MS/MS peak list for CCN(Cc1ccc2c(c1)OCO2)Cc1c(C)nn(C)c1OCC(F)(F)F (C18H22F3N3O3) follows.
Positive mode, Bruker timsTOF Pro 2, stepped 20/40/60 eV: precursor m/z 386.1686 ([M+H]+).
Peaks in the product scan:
95.0609; I=5 / 123.0557; I=15 C6H7N2O+ / 124.0635; I=23 C6H8N2O+ / 207.0746; I=100 C8H10F3N2O+
